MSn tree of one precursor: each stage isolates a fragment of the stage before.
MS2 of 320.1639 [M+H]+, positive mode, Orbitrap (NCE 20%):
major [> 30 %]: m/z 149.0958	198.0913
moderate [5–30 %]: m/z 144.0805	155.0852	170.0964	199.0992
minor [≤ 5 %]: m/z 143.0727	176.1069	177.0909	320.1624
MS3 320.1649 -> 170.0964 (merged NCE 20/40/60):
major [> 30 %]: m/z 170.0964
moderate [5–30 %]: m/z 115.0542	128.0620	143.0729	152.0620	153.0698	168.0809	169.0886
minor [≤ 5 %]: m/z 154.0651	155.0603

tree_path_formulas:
C21H22NO2+ -(C9H10O2)-> C12H12N+
Proposed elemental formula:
C21H21NO2
Proposed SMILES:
Cc1ccc(OC(C)C(=O)Nc2ccc3ccccc3c2)c(C)c1
Proper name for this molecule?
2-(2,4-dimethylphenoxy)-N-(2-naphthyl)propanamide
